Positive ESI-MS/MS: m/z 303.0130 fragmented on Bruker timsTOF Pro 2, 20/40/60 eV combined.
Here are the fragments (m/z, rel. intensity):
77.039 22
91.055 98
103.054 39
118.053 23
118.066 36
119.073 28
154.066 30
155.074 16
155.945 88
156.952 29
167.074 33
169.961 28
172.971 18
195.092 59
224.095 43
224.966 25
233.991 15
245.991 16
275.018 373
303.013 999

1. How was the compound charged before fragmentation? [M+H-CH3OH]+
2. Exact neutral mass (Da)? 334.0317
3. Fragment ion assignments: 275.018 C13H12BrN2+; 224.095 C14H12N2O+; 195.092 C13H11N2+; 155.945 C5H3BrN+; 91.055 C7H7+
4. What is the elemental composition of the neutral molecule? C15H15BrN2O2
5. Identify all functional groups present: amide; methoxy; benzene ring; pyridine; aryl bromide
6. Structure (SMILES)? COC(C(=O)N(C)c1ccc(Br)cn1)c1ccccc1
